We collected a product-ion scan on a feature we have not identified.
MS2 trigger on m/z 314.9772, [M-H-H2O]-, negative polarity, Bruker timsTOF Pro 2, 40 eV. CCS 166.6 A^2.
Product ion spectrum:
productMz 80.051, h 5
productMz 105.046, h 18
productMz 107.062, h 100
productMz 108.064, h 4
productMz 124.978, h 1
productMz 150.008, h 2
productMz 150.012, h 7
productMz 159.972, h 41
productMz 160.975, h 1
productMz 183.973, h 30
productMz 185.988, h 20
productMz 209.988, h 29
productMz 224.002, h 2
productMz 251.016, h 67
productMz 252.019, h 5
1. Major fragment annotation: 107.062 C6H7N2-, 105.046 C6H5N2-, 80.051 C5H6N-
2. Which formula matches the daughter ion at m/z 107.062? C6H7N2-
3. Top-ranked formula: C12H12Cl2N2O3S
4. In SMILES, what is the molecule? CN(C1(C#N)CCOC1)S(=O)(=O)c1ccc(Cl)c(Cl)c1
